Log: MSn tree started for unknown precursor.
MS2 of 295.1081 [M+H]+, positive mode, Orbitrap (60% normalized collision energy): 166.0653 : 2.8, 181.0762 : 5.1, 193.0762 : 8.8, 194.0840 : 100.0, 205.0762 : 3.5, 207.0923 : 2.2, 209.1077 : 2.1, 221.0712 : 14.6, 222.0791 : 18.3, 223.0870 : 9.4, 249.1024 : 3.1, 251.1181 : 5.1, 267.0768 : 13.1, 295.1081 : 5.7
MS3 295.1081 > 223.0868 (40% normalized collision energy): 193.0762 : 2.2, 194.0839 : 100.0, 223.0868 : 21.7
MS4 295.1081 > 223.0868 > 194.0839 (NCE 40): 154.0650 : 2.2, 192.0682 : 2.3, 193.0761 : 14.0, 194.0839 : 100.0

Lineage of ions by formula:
C17H15N2O3+ -(C3H4O2)-> C14H11N2O+ -(CHO)-> C13H10N2+
1. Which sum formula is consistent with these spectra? C17H14N2O3
2. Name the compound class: Organoheterocyclic compounds > Quinolines and derivatives > Quinoline carboxylic acids
3. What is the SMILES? c1cnccc1-c1ccc2c(=O)c(C(=O)O)cn(CC)c2c1
4. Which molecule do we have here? Rosoxacin
